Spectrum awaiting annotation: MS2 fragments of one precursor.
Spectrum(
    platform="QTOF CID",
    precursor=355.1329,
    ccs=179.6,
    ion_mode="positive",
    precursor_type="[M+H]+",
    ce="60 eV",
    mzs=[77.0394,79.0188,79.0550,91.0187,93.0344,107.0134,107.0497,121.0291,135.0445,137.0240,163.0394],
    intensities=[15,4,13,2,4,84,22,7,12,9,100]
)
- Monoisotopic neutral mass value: 354.1249
- Determine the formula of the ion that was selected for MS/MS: C16H23N2O5S+
- Assign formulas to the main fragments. 163.0394 C9H7O3+; 107.0497 C7H7O+; 107.0134 C6H3O2+
- Which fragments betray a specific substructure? 77.0394 = phenyl
- Best-fit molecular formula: C16H22N2O5S
- Rings/DBs: 7
- Which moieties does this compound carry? amide; sulfonamide; benzene ring
- Connectivity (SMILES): CS(=O)(=O)NC1CCCC1CNC(=O)c1cccc2c1OCCO2
- Best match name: N-[(2-methanesulfonamidocyclopentyl)methyl]-2,3-dihydro-1,4-benzodioxine-5-carboxamide
